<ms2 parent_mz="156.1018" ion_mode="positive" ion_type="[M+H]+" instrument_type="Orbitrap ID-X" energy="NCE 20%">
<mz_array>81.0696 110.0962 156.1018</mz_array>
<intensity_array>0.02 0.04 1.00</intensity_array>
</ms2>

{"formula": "C8H13NO2", "groups": "carboxylic acid, secondary amine, piperidine", "smiles": "O=C(O)C12CCC(CC1)NC2"}
